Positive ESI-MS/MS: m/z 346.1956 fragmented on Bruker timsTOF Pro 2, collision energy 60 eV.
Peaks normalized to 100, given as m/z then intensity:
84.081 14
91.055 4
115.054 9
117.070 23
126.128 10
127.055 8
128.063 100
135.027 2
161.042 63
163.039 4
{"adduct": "[M+H]+", "neutral_mass": "345.1875", "precursor_ion": "C19H28N3OS+", "fragments": "161.042 C10H9S+; 126.128 C8H16N+; 91.055 C7H7+; 84.081 C5H10N+", "diagnostic_ions": "84.081 = tetrahydropyridinium (piperidine type)", "formula": "C19H27N3OS", "rdbe": "8", "groups": "tertiary amine; urea; benzene ring; piperidine; thiophene", "smiles": "CC(NC(=O)NC1CCN(C(C)C)CC1)c1cc2ccccc2s1"}
